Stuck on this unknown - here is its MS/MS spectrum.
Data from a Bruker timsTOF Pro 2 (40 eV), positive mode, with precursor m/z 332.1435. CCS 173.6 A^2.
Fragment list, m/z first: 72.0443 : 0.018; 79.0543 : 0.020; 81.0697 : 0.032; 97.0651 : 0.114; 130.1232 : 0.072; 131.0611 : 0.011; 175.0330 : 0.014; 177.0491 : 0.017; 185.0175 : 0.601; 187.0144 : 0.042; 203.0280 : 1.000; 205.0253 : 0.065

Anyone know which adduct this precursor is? [M+H]+. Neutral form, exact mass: 331.1354. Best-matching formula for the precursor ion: C17H22N3O2S+. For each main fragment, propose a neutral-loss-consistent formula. 203.0280 C10H7N2OS+; 185.0175 C10H5N2S+; 97.0651 C6H9O+. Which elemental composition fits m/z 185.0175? C10H5N2S+. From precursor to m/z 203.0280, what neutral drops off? C7H15NO. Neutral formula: C17H21N3O2S. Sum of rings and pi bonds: 9. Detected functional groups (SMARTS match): urea; benzene ring. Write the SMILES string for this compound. CN(CC1CCCOC1)C(=O)Nc1csnc1-c1ccccc1. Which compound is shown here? 1-methyl-1-[(oxan-3-yl)methyl]-3-(3-phenyl-1,2-thiazol-4-yl)urea.
